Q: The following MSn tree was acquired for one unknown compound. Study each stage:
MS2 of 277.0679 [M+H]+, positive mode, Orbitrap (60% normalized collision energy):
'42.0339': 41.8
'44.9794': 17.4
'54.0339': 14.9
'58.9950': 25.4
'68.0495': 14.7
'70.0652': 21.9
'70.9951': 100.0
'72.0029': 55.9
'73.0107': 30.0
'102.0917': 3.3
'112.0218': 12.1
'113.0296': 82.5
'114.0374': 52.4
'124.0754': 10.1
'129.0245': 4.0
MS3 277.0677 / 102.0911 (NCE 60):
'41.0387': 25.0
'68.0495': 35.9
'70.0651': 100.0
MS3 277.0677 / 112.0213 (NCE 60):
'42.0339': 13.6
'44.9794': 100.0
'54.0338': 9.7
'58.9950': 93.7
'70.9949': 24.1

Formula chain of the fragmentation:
C10H17N2O3S2+, minus C5H5NO2S2 gives C5H12NO+
C10H17N2O3S2+, minus C5H11NO3S gives C5H6NS+
Q: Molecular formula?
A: C10H16N2O3S2
Q: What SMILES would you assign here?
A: COC1CCN(S(=O)(=O)c2sc(C)nc2C)C1
